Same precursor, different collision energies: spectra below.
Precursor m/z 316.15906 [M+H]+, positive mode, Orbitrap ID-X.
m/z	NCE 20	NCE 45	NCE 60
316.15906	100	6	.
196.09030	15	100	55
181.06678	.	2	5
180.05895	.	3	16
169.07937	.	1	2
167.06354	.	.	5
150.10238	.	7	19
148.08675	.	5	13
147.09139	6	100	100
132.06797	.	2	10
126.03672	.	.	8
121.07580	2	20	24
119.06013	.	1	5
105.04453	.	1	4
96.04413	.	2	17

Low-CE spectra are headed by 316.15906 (C16H22N5S+); high-CE spectra are headed by 147.09139 (C9H11N2+).
Note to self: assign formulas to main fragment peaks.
196.09030 C9H14N3S+; 180.05895 C8H10N3S+; 150.10238 C8H12N3+; 148.08675 C8H10N3+; 147.09139 C9H11N2+; 121.07580 C7H9N2+
Composition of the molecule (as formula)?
C16H21N5S
Predicted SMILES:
CSc1nc(C)c(C)c(N2CCN(c3ccccn3)CC2)n1
